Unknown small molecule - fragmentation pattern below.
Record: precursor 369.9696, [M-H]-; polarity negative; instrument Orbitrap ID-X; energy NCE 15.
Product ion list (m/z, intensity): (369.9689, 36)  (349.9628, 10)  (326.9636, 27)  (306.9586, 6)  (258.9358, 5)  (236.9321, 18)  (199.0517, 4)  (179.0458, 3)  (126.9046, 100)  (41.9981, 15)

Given [M-H]-, one obtains M = 369.9696 + 1.0073 = 370.9769 Da.
The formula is C9H11FIN3O4 (-2.6 ppm, RDBE 5).
Fragment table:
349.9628 C9H9IN3O4-, loss of hydrogen fluoride (FH)
326.9636 C8H9FIN2O3-, loss of CHNO
306.9586 C8H8IN2O3-, loss of CH2FNO
258.9358 C7H4IN2O-, loss of C2H6FNO3
236.9321 C5H3FIN2-, loss of C4H7NO4
126.9046 I-, loss of C9H10FN3O4; iodide
41.9981 CNO-, loss of C8H10FIN2O3; cyanate
Based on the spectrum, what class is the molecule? Nucleosides, nucleotides, and analogues > Pyrimidine nucleosides > Pyrimidine 2-deoxyribonucleosides
The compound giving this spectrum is Fiacitabine, C9H11FIN3O4, SMILES OC1C(CO)OC(n2cc(I)c(N)nc2=O)C1F.
